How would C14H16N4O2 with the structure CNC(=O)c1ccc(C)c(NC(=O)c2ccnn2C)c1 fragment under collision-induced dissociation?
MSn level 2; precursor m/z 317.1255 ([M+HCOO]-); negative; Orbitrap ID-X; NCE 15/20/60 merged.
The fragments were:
ms2 <- data.frame(mz = c(41.998, 54.035, 81.046, 106.066, 132.046, 189.066, 271.120),
  intensity = c(15, 14, 5, 7, 9, 12, 100),
  ann = c("CNO-", NA, "C4H5N2-", "C7H8N-", "C8H6NO-", "C10H9N2O2-", "C14H15N4O2-"))
